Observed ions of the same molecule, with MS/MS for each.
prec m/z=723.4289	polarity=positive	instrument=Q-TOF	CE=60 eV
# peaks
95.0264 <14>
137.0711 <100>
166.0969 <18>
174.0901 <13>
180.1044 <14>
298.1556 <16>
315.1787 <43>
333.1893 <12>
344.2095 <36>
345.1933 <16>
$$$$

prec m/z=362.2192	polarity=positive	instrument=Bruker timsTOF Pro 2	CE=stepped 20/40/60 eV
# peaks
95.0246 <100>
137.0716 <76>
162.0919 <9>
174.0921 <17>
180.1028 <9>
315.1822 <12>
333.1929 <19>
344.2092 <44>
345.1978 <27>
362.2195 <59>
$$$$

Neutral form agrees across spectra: 361.2108 from 723.4289 as [2M+H]+, 361.2119 from 362.2192 as [M+H]+.
{"formula": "C18H27N5O3", "fragments": "from the [M+H]+ precursor, 344.2092 C18H26N5O2+, 333.1929 C17H25N4O3+, 174.0921 C11H12NO+, 137.0716 C7H9N2O+, 95.0246 C4H3N2O+", "smiles": "CC(C)n1cc(C(=O)NCC23CC(C(N)=O)(C2)C2(CCNCC2)O3)cn1"}
